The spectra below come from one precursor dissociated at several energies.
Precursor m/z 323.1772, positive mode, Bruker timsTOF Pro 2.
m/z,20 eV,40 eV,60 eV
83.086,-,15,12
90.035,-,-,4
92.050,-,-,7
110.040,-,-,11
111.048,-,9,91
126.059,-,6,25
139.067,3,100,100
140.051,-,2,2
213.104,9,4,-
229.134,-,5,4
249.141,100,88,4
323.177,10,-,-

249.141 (C14H18FN2O+) rules the low-energy spectrum, and 139.067 (C7H8FN2+) rules the high-energy one.
ADDUCT	[M+H]+
FRAGMENTS	249.141 C14H18FN2O+; 139.067 C7H8FN2+; 126.059 C6H7FN2+; 111.048 C6H6FN+; 110.040 C6H5FN+; 83.086 C6H11+
FORMULA	C17H23FN2O3
SMILES	CCOC(=O)CNc1ccc(F)c(NC(=O)C2CCCCC2)c1
NAME	ethyl 2-[(3-cyclohexaneamido-4-fluorophenyl)amino]acetate
